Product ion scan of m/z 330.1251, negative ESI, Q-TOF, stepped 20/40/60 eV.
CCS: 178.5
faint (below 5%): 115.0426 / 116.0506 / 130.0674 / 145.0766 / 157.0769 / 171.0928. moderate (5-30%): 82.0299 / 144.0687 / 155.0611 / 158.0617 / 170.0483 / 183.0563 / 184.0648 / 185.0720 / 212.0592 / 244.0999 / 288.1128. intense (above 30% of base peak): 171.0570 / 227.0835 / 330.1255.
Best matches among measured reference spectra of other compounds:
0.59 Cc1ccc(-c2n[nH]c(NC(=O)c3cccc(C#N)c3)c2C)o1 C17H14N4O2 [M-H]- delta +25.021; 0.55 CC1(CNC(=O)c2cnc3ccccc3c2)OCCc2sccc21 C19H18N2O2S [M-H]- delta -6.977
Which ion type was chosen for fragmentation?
[M-H]-
Determine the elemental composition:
C20H17N3O2
What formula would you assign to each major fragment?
185.0720 C11H9N2O-, 184.0648 C11H8N2O-, 171.0570 C10H7N2O-, 158.0617 C10H8NO-, 82.0299 C4H4NO-
Structure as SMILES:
Cc1cc2cc(NC(=O)c3c(-c4ccccc4)noc3C)ccc2[nH]1
